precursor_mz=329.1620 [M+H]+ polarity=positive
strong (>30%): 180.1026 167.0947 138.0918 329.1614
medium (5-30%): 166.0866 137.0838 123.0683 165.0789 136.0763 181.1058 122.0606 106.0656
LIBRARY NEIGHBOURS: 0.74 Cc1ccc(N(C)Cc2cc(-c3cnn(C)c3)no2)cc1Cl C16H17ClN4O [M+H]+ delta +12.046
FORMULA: C17H20N4O3
SMILES: n1oc(CN(C)c2cc(OC)cc(OC)c2)cc1-c1cnn(C)c1
NAME: 3,5-dimethoxy-N-methyl-N-{[3-(1-methyl-1H-pyrazol-4-yl)-1,2-oxazol-5-yl]methyl}aniline
INSTRUMENT: Bruker timsTOF Pro 2
COLLISION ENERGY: stepped 20/40/60 eV
CCS: 185.1
